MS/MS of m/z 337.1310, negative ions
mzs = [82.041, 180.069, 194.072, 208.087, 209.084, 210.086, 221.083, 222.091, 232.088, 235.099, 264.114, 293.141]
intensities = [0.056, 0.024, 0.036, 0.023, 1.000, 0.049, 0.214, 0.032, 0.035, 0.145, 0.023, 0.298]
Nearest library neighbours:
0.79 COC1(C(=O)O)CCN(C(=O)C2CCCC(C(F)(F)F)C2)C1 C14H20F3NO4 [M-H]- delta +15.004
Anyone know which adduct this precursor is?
[M-H]-
Neutral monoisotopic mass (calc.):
338.1379
Deduce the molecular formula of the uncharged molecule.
C18H18N4O3
Best-matching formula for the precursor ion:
C18H17N4O3-
Top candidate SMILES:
COC1(C(=O)O)CCN(c2cc(-c3ccccc3)nc3ccnn23)C1
Instrument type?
Bruker timsTOF Pro 2
Energy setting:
40 eV
CCS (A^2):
189.0
